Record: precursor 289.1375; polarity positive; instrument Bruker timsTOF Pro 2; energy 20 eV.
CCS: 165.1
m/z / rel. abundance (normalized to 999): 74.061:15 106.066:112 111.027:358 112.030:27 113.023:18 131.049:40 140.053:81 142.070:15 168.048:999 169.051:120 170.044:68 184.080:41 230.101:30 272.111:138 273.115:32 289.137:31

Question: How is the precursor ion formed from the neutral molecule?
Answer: [M+H]+
Question: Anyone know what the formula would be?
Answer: C16H20N2OS
Question: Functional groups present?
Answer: amide, primary amine, benzene ring, thiophene
Question: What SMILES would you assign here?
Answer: CN(CCc1cccs1)C(=O)CC(N)c1ccccc1
